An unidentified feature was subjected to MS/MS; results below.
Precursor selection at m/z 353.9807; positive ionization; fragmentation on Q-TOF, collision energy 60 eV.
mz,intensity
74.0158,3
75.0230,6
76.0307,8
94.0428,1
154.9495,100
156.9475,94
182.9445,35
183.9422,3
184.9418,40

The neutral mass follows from [M+H]+ as 353.9807 - 1.0073 = 352.9734 Da.
Allowing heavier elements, C14H12BrNO3S fits at +3.7 ppm (RDBE 9).
Main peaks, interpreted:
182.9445 C7H4BrO+, loss of C7H9NO2S
154.9495 C6H4Br+, loss of C8H9NO3S
76.0307 C6H4+, loss of C8H9BrNO3S
75.0230 C6H3+, loss of C8H10BrNO3S
74.0158 C6H2+, loss of C8H11BrNO3S
These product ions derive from CS(=O)(=O)c1cccc(NC(=O)c2ccccc2Br)c1, molecular formula C14H12BrNO3S.
